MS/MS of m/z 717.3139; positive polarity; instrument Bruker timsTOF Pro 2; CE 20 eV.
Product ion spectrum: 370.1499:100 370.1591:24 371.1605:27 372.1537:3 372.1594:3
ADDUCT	[2M+Na]+
FORMULA	C21H21N3O2
PRECURSOR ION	C42H42N6NaO4+
